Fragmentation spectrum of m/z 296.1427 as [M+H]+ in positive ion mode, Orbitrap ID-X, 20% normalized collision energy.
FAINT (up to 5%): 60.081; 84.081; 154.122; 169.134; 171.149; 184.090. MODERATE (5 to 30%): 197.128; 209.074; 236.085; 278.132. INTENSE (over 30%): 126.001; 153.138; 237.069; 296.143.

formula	C14H21N3O2S
smiles	CCCNC(=O)C1CCCN(C(=O)c2csnc2C)C1
